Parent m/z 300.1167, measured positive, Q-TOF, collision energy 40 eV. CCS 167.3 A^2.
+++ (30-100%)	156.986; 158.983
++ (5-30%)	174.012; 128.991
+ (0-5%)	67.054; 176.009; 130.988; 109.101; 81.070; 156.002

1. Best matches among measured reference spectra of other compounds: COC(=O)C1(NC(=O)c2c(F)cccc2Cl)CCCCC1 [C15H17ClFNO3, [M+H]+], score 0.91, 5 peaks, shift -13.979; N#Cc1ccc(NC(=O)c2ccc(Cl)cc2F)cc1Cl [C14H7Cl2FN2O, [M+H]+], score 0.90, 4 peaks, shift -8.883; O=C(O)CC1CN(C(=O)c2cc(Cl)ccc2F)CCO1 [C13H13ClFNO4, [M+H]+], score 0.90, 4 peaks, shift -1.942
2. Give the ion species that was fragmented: [M+H]+
3. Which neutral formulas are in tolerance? C15H19ClFNO2 (+2.0 ppm), C11H17F4N3S (+5.0 ppm), C15H22ClNOS (-5.5 ppm); 31 CHNOPSFCl formulas within 10 ppm
4. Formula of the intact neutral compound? C15H19ClFNO2
5. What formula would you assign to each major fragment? 174.012 C7H6ClFNO+, 156.986 C7H3ClFO+, 128.991 C6H3ClF+
6. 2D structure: O=C(NC(CO)CC1CCCC1)c1c(F)cccc1Cl
7. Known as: 2-chloro-N-(1-cyclopentyl-3-hydroxypropan-2-yl)-6-fluorobenzamide
